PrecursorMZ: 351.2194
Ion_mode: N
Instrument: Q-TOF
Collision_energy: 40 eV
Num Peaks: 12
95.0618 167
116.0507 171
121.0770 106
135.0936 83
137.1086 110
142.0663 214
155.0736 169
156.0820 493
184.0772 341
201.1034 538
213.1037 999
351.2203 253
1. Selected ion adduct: [M-H]-
2. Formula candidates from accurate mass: C21H28N4O (+1.0 ppm), C21H36S2 (+2.4 ppm), C18H34F2O2S (+5.4 ppm), C15H33ClN4O3 (+7.3 ppm); 27 CHNOPSFCl formulas within 10 ppm
3. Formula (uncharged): C21H28N4O
4. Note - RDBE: 10
5. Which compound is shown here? 4-(1H-indol-3-yl)-N-[3-methyl-2-(1-methyl-1H-pyrazol-5-yl)butyl]butanamide
6. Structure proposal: CC(C)C(CNC(=O)CCCc1c[nH]c2ccccc12)c1ccnn1C
